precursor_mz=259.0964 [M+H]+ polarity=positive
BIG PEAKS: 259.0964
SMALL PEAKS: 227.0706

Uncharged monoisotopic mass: 258.0892. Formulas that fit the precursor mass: C15H14O4 (-0.3 ppm), C9H20Cl2N2O2 (-4.1 ppm), C12H15FO5 (-4.8 ppm), C8H11F5N4 (-4.9 ppm); 15 CHNOPSFCl formulas within 5 ppm. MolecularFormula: C15H14O4. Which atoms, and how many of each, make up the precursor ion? C15H15O4+. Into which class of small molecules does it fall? Pyranocoumarins. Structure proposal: COc1c2c(cc3oc(=O)ccc13)OC(C)(C)C=C2. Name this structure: Xanthoxyletin. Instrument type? Orbitrap ID-X. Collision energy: NCE 20.
